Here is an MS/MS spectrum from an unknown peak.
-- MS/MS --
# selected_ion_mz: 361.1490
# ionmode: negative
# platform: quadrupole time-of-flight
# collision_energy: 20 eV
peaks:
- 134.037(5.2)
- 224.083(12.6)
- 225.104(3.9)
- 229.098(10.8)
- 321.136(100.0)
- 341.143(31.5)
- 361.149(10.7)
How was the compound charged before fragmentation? [M-H]-
For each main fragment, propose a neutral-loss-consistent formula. 341.143 C18H18FN4O2-; 321.136 C18H17N4O2-; 229.098 C13H13N2O2-; 224.083 C13H10N3O-
Identify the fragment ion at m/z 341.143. C18H18FN4O2-
Losses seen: FH (hydrogen fluoride) to 341.143
Neutral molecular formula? C18H20F2N4O2
Can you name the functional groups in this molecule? amide, benzene ring, pyrazole
2D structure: Cc1ccc(C(=O)NCC2CC2)cc1NC(=O)c1ccnn1CC(F)F
